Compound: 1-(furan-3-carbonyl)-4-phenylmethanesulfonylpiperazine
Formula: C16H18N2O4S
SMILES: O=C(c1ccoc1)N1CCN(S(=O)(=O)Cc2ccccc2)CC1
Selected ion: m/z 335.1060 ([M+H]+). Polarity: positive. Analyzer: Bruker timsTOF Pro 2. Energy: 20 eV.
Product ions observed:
> 30 %: 91.0545 185.0605
5–30 %: 113.0713 179.0819 271.1450 335.1062
Ion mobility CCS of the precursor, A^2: 171.0
